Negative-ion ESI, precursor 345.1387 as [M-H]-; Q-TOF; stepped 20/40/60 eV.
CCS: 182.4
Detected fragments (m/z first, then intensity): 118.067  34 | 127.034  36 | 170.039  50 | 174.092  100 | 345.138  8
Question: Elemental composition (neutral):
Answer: C17H22N4O2S
Question: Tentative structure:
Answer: CCC(=O)Nc1ccc(C(C)NC(=O)NCc2scnc2C)cc1
Question: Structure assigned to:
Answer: N-{4-[1-({[(4-methyl-1,3-thiazol-5-yl)methyl]carbamoyl}amino)ethyl]phenyl}propanamide
